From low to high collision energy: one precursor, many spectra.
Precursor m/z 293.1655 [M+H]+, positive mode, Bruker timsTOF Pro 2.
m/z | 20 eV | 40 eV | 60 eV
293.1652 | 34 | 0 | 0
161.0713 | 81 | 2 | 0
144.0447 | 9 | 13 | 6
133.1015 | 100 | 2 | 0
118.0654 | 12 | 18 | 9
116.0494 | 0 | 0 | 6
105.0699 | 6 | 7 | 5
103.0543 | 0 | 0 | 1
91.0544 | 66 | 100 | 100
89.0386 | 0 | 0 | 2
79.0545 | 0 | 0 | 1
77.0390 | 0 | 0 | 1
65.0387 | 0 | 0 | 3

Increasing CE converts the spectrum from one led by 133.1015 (C10H13+) to one led by 91.0544 (C7H7+).
Q: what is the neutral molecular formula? C19H20N2O. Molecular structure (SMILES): CC(C)C(NC(=O)c1c[nH]c2ccccc12)c1ccccc1.
